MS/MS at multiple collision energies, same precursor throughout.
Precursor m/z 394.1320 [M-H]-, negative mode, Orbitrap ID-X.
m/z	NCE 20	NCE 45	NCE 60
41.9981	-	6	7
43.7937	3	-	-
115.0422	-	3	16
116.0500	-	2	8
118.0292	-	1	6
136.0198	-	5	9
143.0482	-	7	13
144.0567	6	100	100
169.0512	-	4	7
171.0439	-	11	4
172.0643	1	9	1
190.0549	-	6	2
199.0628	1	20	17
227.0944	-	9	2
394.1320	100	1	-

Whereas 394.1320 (C20H17FN5O3-) is the most intense fragment under gentle conditions, 144.0567 (C8H6N3-) prevails under harsh ones.
Formula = C20H18FN5O3
Smiles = COc1ccc(C2=NOC(CNC(=O)c3cn[nH]c3-c3ccncc3)C2)cc1F
